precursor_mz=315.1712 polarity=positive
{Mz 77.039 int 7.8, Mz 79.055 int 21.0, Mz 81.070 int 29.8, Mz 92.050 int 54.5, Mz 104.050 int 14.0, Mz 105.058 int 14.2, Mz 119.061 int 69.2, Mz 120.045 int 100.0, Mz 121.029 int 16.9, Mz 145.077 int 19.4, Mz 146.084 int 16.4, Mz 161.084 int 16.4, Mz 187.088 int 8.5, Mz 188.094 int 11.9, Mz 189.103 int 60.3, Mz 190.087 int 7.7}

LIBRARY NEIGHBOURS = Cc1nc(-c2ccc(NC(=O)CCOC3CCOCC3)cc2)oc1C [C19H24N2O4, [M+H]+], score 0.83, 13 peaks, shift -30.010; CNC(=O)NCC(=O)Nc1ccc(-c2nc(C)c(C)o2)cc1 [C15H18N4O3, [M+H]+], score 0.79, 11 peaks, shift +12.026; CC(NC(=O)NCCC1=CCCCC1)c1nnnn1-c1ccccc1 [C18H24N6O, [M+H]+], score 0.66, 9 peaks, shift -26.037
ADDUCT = [M+H]+
NEUTRAL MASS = 314.1630
FORMULA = C18H22N2O3
FRAGMENTS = 189.103 C11H13N2O+, 120.045 C7H6NO+, 92.050 C6H6N+, 81.070 C6H9+, 79.055 C6H7+
SMILES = c1cc(-c2nc(C)c(C)o2)ccc1NC(=O)C1CCC(O)CC1
INSTRUMENT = Bruker timsTOF Pro 2
COLLISION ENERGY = 60 eV
CCS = 188.0
